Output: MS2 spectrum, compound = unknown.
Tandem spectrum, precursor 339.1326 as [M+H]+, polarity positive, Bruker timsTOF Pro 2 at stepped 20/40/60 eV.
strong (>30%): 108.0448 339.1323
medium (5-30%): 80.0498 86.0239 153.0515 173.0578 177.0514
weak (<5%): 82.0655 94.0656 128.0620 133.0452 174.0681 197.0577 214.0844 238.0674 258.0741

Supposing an [M+H]+ ion, M works out to 339.1326 - 1.0073 = 338.1253 Da.
Within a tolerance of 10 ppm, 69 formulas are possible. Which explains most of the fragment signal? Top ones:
C12H15FN8O3 +0.6 ppm, 100%
C17H17F3N2O2 +3.3 ppm, 100%
C15H14N8O2 +4.0 ppm, 99%
Although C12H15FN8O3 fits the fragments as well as C17H17F3N2O2 does, the formula is C17H17F3N2O2 (+3.3 ppm, RDBE 9).
Explained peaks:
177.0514 C11H7F2+, loss of C6H11FN2O2
153.0515 C9H7F2+, loss of C8H11FN2O2
108.0448 C6H6NO+, loss of C11H12F3NO
86.0239 C3H4NO2+, loss of C14H14F3N
80.0498 C5H6N+, loss of C12H12F3NO2
We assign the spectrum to 1-(1-methyl-1H-pyrrole-2-carbonyl)-5-[3-(trifluoromethyl)phenyl]pyrrolidin-3-ol, formula C17H17F3N2O2, SMILES Cn1cccc1C(=O)N1CC(O)CC1c1cccc(C(F)(F)F)c1.
Record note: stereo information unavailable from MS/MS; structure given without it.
